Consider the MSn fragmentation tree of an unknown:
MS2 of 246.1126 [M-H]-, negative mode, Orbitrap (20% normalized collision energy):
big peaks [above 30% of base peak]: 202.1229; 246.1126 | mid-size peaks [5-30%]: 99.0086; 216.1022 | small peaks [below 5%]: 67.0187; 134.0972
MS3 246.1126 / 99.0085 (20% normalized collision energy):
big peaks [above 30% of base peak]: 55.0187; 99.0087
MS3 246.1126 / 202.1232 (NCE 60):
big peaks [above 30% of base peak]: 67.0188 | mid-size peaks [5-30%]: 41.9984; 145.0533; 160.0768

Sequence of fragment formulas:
C14H16NO3-, minus C10H13N gives C4H3O3-
C14H16NO3-, minus CO2 gives C13H16NO-
Formula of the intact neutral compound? C14H17NO3
Enter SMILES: Cc1cc(C)c(N2CC(C(=O)O)CC2=O)c(C)c1
